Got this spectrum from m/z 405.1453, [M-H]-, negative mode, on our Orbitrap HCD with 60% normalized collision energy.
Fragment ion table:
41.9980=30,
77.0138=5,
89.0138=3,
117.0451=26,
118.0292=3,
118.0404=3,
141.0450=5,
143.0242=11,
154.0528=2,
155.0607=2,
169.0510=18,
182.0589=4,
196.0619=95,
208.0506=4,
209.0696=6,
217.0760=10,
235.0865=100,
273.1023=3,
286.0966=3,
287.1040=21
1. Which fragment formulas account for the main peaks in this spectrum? 287.1040 C16H11N6-; 209.0696 C11H7N5-; 196.0619 C10H6N5-; 41.9980 CNO-
2. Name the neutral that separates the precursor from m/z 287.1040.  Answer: C8H6O
3. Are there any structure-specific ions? 41.9980 = cyanate
4. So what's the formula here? C24H18N6O
5. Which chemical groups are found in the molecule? amide; benzene ring; pyridine
6. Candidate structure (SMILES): Cc1ccccc1C(=O)Nc1ccc(-c2ccc3nnc(-c4ccccn4)n3n2)cc1
